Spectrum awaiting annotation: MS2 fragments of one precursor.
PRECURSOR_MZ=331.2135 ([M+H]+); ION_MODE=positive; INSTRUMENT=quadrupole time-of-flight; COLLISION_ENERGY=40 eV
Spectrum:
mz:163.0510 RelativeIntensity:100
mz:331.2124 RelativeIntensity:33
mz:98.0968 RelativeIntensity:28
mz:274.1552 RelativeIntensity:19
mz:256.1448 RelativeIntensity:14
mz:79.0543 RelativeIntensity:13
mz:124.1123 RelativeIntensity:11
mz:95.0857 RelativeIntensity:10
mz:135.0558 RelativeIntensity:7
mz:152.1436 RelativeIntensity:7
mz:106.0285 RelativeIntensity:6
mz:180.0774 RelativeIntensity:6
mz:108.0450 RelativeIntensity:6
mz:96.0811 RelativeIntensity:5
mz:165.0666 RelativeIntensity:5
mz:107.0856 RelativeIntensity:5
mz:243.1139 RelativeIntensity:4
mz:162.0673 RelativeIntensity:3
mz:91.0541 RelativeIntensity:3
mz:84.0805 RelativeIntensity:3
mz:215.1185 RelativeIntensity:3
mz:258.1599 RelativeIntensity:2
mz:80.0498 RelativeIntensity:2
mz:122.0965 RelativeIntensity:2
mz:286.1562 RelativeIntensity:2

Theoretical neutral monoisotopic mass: 330.2056
Precursor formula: C18H27N4O2+
Main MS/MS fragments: 274.1552 C15H20N3O2+, 256.1448 C15H18N3O+, 163.0510 C8H7N2O2+, 135.0558 C7H7N2O+, 124.1123 C8H14N+, 98.0968 C6H12N+, 95.0857 C7H11+, 79.0543 C6H7+
Give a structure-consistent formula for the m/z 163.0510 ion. C8H7N2O2+
Which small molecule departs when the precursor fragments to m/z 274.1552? C3H7N
Top-ranked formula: C18H26N4O2
Ring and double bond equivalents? 8
Substructures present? amide; tertiary amine; pyridine; pyrrolidine
Output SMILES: CCN1CCCC1C1CCCN1C(=O)c1ccc(C(=O)NC)nc1
